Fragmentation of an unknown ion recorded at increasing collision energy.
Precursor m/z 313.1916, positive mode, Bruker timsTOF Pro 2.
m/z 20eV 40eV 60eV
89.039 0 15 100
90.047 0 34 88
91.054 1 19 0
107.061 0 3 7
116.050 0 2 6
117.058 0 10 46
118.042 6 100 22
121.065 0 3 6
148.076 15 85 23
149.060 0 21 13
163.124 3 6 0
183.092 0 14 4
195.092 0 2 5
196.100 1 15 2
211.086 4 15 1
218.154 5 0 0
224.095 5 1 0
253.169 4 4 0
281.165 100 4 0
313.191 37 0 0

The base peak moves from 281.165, C18H21N2O+, at the lowest energy to 89.039, C7H5+, at the highest.
Identify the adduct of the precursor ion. [M+H]+
Which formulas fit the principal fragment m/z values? 281.165 C18H21N2O+; 211.086 C13H11N2O+; 196.100 C13H12N2+; 183.092 C12H11N2+; 149.060 C9H9O2+; 148.076 C9H10NO+; 118.042 C8H6O+; 117.058 C8H7N+
Which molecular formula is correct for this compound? C19H24N2O2
Top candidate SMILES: COCc1ccc(C(=O)N(CC(C)(C)C)c2cccnc2)cc1
